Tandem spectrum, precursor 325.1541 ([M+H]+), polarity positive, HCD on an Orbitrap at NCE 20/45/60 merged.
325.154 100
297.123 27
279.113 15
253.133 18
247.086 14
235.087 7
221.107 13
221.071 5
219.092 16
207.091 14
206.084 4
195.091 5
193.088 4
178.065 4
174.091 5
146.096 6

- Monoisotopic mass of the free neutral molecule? 324.1474
- Formula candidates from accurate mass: C19H20N2O3 (-1.8 ppm), C14H29ClN2S2 (+2.3 ppm), C12H20N8OS (-3.9 ppm), C12H26ClN4O2P (-4.2 ppm); 22 CHNOPSFCl formulas within 5 ppm
- Based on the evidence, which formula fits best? C19H20N2O3
- PRECURSOR_FORMULA: C19H21N2O3+
- Fragment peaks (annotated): 297.123 C17H17N2O3+; 279.113 C17H15N2O2+; 253.133 C16H17N2O+; 247.086 C16H11N2O+; 219.092 C15H11N2+
- Please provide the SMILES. c12ncc(C(=O)OCC)c(NCCOC)c1ccc1ccccc12
